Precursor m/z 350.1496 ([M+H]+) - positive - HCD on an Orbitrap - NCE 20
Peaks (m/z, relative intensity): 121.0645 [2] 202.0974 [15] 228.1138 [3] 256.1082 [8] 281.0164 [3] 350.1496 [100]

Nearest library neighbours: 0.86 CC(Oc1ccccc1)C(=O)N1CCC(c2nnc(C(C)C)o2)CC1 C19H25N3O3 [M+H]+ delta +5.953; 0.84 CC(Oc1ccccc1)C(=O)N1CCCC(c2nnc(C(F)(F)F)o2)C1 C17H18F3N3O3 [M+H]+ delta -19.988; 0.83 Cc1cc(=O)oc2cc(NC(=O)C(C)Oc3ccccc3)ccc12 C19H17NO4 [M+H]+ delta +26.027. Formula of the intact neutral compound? C20H19N3O3. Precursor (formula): C20H20N3O3+. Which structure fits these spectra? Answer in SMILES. Cc1ccc(Oc2ccc(NC(=O)C(C)Oc3ccccc3)cc2)nn1.
